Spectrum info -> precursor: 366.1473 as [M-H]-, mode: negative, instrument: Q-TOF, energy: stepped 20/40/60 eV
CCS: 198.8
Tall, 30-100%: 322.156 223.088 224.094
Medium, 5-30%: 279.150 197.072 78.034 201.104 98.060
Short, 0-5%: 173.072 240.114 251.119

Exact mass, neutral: 367.1532
Determine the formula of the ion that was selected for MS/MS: C20H20N3O4-
Which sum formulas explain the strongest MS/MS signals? 322.156 C19H20N3O2-; 223.088 C14H11N2O-; 201.104 C12H13N2O-; 197.072 C12H9N2O-; 78.034 C5H4N-
Based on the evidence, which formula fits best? C20H21N3O4
Ring/double-bond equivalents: 12
Key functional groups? carboxylic acid; amide; benzene ring; pyridine
Which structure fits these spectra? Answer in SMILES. c1cc(NC(=O)c2ccncc2)ccc1C(C)NC(=O)C1(C(=O)O)CCC1
